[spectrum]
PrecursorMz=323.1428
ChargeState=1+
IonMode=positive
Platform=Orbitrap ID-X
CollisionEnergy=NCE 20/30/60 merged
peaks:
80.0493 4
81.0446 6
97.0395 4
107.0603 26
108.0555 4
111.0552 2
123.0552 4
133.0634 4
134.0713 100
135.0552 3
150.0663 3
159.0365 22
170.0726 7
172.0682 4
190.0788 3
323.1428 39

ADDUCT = [M+H]+
CANDIDATE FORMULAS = C14H16F2N6O (+0.5 ppm), C15H24ClFO4 (+2.5 ppm), C14H24FO5P (+3.1 ppm), C19H18F4 (+3.3 ppm); 23 CHNOPSFCl formulas within 5 ppm
FORMULA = C14H16F2N6O
FRAGMENTS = 172.0682 C7H8F2N3+, 170.0726 C7H9FN3O+, 159.0365 C6H5F2N2O+, 134.0713 C7H8N3+, 123.0552 C6H7N2O+, 107.0603 C6H7N2+, 81.0446 C4H5N2+, 80.0493 C5H6N+
RDBE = 9
SMILES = CN(C(=O)c1cn(C)nc1C(F)F)C1CN(c2cnccn2)C1
